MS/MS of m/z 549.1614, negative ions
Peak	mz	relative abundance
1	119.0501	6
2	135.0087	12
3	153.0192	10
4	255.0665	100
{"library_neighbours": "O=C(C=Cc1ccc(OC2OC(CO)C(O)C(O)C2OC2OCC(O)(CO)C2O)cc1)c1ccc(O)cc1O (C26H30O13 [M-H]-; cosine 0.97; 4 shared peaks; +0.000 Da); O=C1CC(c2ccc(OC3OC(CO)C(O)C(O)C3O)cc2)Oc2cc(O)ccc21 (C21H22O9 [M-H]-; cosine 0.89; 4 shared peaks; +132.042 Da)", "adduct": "[M-H]-", "neutral_mass": "550.1686", "formula": "C26H30O13", "fragments": "255.0665 C15H11O4-, 153.0192 C7H5O4-, 135.0087 C7H3O3-", "name": "Liquiritin apioside", "smiles": "O=C1CC(c2ccc(OC3OC(CO)C(O)C(O)C3OC3OCC(O)(CO)C3O)cc2)Oc2cc(O)ccc21", "main_genus": "Glycyrrhiza", "instrument": "Orbitrap ID-X", "collision_energy": "NCE 45"}
